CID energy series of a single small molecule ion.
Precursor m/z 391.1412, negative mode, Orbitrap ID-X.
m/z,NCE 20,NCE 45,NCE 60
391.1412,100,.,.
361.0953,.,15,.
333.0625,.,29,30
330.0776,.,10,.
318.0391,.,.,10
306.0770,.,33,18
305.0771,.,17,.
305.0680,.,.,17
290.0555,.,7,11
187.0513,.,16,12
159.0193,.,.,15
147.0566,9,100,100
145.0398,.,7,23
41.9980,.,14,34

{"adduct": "[M-H]-", "fragments": "361.0953 C19H13N4O4-, 333.0625 C17H9N4O4-, 290.0555 C16H8N3O3-, 187.0513 C10H7N2O2-, 41.9980 CNO-", "formula": "C21H20N4O4", "smiles": "CC(=O)Nc1cccc(-c2nc(-c3ccc4c(c3)oc(=O)n4C(C)C)no2)c1C", "name": "N-(2-METHYL-3-{3-[2-OXO-3-(PROPAN-2-YL)-2,3-DIHYDRO-1,3-BENZOXAZOL-6-YL]-1,2,4-OXADIAZOL-5-YL}PHENYL)ACETAMIDE"}
